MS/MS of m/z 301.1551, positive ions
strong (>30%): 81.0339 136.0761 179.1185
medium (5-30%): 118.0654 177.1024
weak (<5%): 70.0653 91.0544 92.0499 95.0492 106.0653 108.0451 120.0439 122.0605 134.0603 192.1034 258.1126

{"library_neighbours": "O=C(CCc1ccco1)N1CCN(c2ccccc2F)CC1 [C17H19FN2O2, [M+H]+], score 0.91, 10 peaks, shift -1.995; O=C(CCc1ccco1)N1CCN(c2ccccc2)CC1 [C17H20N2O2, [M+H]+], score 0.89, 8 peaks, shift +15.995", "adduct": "[M+H]+", "neutral_mass": "300.1474", "formula": "C17H20N2O3", "fragments": "179.1185 C10H15N2O+, 136.0761 C8H10NO+, 81.0339 C5H5O+", "groups": "amide; phenol; aniline nitrogen; benzene ring; piperazine; furan", "smiles": "O=C(CCc1ccco1)N1CCN(c2ccccc2O)CC1", "name": "3-(furan-2-yl)-1-[4-(2-hydroxyphenyl)piperazin-1-yl]propan-1-one", "instrument": "Bruker timsTOF Pro 2", "collision_energy": "40 eV", "ccs": "167.3"}
